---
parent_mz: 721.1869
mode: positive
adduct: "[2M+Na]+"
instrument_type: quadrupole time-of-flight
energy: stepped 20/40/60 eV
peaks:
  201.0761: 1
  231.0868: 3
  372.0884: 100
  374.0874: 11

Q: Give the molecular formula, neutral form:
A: C17H19NO5S
Q: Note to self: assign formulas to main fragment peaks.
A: 372.0884 C17H19NNaO5S+
Q: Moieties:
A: amide; sulfone; benzene ring; furan
Q: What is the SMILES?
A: o1ccc(CS(=O)(=O)c2ccccc2)c1C(=O)NCC1CCCO1
